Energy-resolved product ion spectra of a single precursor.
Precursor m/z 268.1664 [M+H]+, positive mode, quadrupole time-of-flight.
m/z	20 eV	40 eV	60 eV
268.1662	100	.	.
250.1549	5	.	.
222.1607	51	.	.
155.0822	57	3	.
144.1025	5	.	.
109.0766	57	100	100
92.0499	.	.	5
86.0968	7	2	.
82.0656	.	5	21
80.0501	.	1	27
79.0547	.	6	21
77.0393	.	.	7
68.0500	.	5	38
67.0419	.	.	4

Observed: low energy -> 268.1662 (C13H22N3O3+) base peak; high energy -> 109.0766 (C6H9N2+) base peak.
FRAGMENTS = 222.1607 C12H20N3O+, 109.0766 C6H9N2+, 82.0656 C5H8N+, 80.0501 C5H6N+, 68.0500 C4H6N+
FORMULA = C13H21N3O3
SMILES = Cc1cc(C)n(CC(=O)N(CC(=O)O)CC(C)C)n1
